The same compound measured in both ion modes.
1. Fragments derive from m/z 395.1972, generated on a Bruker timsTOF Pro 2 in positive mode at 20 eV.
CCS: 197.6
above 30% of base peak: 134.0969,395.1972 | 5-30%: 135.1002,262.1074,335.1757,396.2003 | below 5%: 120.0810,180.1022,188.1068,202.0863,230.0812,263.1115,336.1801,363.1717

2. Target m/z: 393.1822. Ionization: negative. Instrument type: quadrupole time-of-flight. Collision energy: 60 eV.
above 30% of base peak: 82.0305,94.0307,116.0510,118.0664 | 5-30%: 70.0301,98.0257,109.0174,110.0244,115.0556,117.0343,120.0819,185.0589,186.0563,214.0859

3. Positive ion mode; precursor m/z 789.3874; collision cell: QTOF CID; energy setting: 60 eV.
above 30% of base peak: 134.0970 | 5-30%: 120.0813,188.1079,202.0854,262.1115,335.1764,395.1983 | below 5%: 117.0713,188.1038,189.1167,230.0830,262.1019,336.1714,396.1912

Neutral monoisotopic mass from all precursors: 394.1899 from 395.1972 as [M+H]+; 394.1895 from 393.1822 as [M-H]-; 394.1901 from 789.3874 as [2M+H]+.
What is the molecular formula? C23H26N2O4
Annotated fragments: from the [M-H]- precursor, 120.0819 C8H10N-; 118.0664 C8H8N-; 116.0510 C8H6N-; 94.0307 C5H4NO-; 82.0305 C4H4NO-
Deduced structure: COC(=O)C(Cc1ccccc1)NC(=O)C1CC(=O)N(c2cccc(C)c2C)C1
